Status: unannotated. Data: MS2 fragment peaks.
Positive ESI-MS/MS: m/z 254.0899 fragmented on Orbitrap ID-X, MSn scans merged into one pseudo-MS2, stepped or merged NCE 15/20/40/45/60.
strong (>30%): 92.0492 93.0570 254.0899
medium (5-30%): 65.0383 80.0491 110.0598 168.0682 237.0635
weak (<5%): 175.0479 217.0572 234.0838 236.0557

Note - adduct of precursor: [M+H]+
Monoisotopic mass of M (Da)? 253.0827
Which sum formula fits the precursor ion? C12H11F3N3+
Key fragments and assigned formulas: 237.0635 C12H8F3N2+, 234.0838 C12H10F2N3+, 168.0682 C11H8N2+, 93.0570 C6H7N+, 92.0492 C6H6N+, 80.0491 C5H6N+
Any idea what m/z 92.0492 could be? C6H6N+
Which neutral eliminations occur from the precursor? H3N (ammonia) to 237.0635; FH (hydrogen fluoride) to 234.0838
Formula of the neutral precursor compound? C12H10F3N3
What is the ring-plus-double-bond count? 8
Functional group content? pyridine; trifluoromethyl
Proposed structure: FC(F)(F)c1ccnc(NCc2cccnc2)c1
